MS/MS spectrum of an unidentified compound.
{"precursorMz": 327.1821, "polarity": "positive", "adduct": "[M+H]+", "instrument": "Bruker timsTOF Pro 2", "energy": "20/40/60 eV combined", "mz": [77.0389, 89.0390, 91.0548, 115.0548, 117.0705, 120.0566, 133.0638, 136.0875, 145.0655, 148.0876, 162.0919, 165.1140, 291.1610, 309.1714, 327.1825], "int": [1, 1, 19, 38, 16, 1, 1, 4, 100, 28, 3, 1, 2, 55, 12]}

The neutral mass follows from [M+H]+ as 327.1821 - 1.0073 = 326.1748 Da.
Considering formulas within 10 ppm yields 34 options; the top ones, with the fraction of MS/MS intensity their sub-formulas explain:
C18H22N4O2 +1.7 ppm, 99%
C15H23FN4O3 -1.8 ppm, 99%
C11H19FN10O +6.4 ppm, 99%
C18H27FO2S +9.9 ppm, 86%
Equal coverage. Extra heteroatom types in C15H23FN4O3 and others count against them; C18H22N4O2 stands (+1.7 ppm, RDBE 10).
Which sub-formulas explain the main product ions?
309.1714 C18H21N4O+, loss of water (H2O)
148.0876 C8H10N3+, loss of C10H13NO2
145.0655 C10H9O+, loss of C8H14N4O
136.0875 C7H10N3+, loss of C11H13NO2
117.0705 C9H9+, loss of C9H14N4O2
115.0548 C9H7+, loss of C9H16N4O2
91.0548 C7H7+, loss of C11H16N4O2; benzyl/tropylium
Give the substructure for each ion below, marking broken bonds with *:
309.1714 *C1CC(c2nnc[nH]2)CC1CNC(=O)c1cccc(C2CC2)c1
148.0876 *CC1CC(c2nnc[nH]2)CC1*
145.0655 *C(=O)c1cccc(C2CC2)c1
136.0875 *C1CC(c2nnc[nH]2)CC1*
Top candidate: 3-cyclopropyl-N-{[(1S,2S,4R)-2-hydroxy-4-(4H-1,2,4-triazol-3-yl)cyclopentyl]methyl}benzamide, C18H22N4O2, SMILES O=C(NCC1CC(c2nnc[nH]2)CC1O)c1cccc(C2CC2)c1
